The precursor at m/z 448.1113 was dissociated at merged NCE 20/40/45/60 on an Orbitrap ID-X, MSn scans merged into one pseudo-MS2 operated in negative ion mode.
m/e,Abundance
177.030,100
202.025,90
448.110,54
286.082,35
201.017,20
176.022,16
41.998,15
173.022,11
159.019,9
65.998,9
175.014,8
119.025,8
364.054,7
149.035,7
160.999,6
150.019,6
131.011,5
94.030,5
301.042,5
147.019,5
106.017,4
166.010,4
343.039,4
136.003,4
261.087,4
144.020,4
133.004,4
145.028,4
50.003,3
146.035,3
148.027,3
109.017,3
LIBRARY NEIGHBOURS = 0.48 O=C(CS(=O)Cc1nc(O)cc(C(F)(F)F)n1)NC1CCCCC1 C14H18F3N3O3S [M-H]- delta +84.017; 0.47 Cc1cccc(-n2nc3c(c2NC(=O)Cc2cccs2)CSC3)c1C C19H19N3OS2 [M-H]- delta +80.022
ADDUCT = [M-H]-
CANDIDATE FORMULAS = C26H21ClFNO3 (-1.8 ppm), C21H18F3N3O5 (-2.8 ppm), C21H24ClF4NOS (-3.9 ppm); 143 CHNOPSFCl formulas within 5 ppm
FORMULA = C21H18F3N3O5
RDBE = 13
CLASS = Pyridinecarboxylic acids and derivatives
NAME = Bictegravir
SMILES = O=C(NCc1c(F)cc(F)cc1F)c1cn2c(c(O)c1=O)C(=O)N1C3CCC(C3)OC1C2
